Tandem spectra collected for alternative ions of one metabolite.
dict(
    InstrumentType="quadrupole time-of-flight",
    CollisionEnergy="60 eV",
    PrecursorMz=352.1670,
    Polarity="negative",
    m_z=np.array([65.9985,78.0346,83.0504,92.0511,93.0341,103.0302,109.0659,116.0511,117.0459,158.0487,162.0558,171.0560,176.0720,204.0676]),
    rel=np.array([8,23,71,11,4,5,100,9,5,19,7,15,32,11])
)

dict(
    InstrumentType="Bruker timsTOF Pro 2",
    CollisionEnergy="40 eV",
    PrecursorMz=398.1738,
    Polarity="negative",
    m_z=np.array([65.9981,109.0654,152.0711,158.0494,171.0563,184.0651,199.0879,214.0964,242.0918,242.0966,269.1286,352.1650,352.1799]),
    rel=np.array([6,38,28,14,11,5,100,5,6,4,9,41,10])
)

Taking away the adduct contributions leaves 353.1743 from 352.1670 as [M-H]-; 353.1756 from 398.1738 as [M+HCOO]-.
- what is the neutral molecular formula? C20H23N3O3
- Fragment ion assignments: from the [M-H]- precursor, 176.0720 C10H10NO2-; 158.0487 C9H6N2O-; 109.0659 C7H9O-; 83.0504 C5H7O-; 78.0346 C5H4N-
- Resolved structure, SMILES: CC(C)c1ccoc1C(=O)NC1CC(=O)N(C2CC2)C1c1cccnc1
